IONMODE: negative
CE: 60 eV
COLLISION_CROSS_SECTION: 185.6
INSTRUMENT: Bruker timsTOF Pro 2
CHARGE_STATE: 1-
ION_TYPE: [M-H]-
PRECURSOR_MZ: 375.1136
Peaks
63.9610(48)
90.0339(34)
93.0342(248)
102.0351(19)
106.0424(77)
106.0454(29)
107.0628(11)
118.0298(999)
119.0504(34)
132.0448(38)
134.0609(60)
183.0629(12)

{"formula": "C17H20N4O4S", "smiles": "C1(NS(=O)(=O)Cc2noc3ccccc23)CCOC1c1cnn(CC)c1"}
